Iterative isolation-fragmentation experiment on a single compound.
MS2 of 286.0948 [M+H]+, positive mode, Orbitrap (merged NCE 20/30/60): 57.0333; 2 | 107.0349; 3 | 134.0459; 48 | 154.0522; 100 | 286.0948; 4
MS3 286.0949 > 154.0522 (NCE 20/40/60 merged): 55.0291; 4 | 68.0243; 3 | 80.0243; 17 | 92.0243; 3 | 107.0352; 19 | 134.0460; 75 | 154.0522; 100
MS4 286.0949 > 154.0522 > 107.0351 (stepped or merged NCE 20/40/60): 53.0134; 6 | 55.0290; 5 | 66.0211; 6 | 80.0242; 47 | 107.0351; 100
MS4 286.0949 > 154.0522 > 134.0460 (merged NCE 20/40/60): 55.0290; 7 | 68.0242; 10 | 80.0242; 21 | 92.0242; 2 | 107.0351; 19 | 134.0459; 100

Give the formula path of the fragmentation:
C10H13FN5O4+ -(C5H8O4)-> C5H5FN5+ -(CH2FN)-> C4H3N4+
C10H13FN5O4+ -(C5H8O4)-> C5H5FN5+ -(FH)-> C5H4N5+
- Provide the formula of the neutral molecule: C10H12FN5O4
- Which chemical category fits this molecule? Purine nucleosides
- Inferred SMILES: Nc1nc(F)nc2c1ncn2C1OC(CO)C(O)C1O
- What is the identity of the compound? Fludarabine
